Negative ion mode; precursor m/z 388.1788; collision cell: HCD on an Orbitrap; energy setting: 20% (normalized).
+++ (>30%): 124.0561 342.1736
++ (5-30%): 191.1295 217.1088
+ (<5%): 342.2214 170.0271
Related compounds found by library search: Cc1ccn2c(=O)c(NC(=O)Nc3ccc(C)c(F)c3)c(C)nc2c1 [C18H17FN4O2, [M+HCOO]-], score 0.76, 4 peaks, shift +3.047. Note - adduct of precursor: [M+HCOO]-. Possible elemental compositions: C18H22FN5O (-0.7 ppm), C12H30ClN5O2S (-0.8 ppm), C14H31Cl2N3O2 (+3.7 ppm), C15H28F3NO2S (+3.8 ppm); 18 CHNOPSFCl formulas within 5 ppm. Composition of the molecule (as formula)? C18H22FN5O. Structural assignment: Cc1ccc(NC(=O)Nc2c(C)nc(N3CCCC3)nc2C)cc1F.
